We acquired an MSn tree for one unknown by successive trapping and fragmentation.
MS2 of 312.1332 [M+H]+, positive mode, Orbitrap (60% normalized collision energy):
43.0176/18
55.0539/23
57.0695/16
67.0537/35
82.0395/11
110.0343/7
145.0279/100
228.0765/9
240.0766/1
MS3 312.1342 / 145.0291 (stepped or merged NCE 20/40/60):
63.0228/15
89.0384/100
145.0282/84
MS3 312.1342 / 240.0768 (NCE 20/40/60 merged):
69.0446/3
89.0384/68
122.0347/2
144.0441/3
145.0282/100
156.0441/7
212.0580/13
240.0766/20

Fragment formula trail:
C17H18N3O3+, minus C8H13N3O gives C9H5O2+
C17H18N3O3+, minus C4H8O gives C13H10N3O2+
{"formula": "C17H17N3O3", "smiles": "c1c(NC(=O)c2cc3ccccc3o2)cnn1C1CCOCC1"}
